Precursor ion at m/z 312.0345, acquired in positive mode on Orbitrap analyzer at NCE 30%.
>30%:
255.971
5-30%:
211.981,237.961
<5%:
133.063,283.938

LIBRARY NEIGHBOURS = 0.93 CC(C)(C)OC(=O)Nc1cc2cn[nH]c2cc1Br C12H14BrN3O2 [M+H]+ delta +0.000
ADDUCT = [M+H]+
NEUTRAL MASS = 311.0269
FORMULA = C12H14BrN3O2
FRAGMENTS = 255.971 C8H7BrN3O2+, 237.961 C8H5BrN3O+, 211.981 C7H7BrN3+
NEUTRAL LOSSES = C4H8 (butene) to 255.971, C5H8O2 (a Boc group, as isobutene + CO2) to 211.981
SMILES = CC(C)(C)OC(=O)Nc1ccc2ncc(Br)n2c1
